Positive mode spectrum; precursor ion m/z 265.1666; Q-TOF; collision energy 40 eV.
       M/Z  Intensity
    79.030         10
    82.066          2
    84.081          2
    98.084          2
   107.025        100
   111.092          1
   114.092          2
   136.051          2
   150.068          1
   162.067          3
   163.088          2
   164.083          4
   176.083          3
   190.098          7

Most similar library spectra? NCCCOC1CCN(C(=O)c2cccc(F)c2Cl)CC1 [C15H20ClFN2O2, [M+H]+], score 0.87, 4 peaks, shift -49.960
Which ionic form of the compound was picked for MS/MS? [M+H]+
MONOISOTOPIC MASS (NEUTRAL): 264.1586
Formulas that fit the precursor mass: C13H20N4O2 (+2.6 ppm), C12H25ClN2O2 (-4.3 ppm), C13H28OS2 (+4.4 ppm), C8H21ClN8 (+5.9 ppm), C12H24O6 (+7.7 ppm); 7 CHNOPSFCl formulas within 10 ppm
Give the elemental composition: C13H20N4O2
MS2 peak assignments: 190.098 C10H12N3O+; 176.083 C9H10N3O+; 164.083 C8H10N3O+; 107.025 C5H3N2O+; 79.030 C4H3N2+
Library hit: 1-(2-methoxyethyl)-4-(pyrimidine-5-carbonyl)-1,4-diazepane
Write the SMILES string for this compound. COCCN1CCCN(C(=O)c2cncnc2)CC1
